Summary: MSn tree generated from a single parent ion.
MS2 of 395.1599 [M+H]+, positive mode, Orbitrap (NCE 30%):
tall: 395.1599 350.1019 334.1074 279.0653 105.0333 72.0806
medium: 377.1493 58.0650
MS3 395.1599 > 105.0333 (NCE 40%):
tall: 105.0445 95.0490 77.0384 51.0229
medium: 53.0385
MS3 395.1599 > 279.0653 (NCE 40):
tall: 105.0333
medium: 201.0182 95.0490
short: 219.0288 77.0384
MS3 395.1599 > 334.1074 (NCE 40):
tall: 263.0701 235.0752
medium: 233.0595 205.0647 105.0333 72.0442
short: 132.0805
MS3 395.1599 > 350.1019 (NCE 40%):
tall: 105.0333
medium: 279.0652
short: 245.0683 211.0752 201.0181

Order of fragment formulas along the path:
C22H23N2O5+ -(C15H18N2O4)-> C7H5O+
C22H23N2O5+ -(C5H12N2O)-> C17H11O4+
C22H23N2O5+ -(C2H7NO)-> C20H16NO4+
C22H23N2O5+ -(C2H7N)-> C20H16NO5+
Which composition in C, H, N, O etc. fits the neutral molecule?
C22H22N2O5
Predicted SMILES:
CN(C)CCN1C(=O)C(=O)C(=C(O)c2ccccc2)C1c1ccc2c(c1)OCO2
